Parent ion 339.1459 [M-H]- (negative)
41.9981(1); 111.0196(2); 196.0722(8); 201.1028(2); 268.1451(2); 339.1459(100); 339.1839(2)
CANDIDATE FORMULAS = C18H28O2S2 (+0.3 ppm), C10H24N6O5S (+0.8 ppm), C18H20N4O3 (-1.1 ppm), C17H28Cl2F2 (-1.3 ppm), C13H20F4N4O2 (+2.8 ppm); 26 CHNOPSFCl formulas within 5 ppm
FORMULA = C18H20N4O3
PRECURSOR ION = C18H19N4O3-
GROUPS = amide, imide, urea, benzene ring, indole, piperazine
SMILES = Cc1ccc2[nH]cc(CCC(=O)N3CCN4C(=O)NC(=O)C4C3)c2c1
INSTRUMENT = Orbitrap ID-X
COLLISION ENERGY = NCE 20%
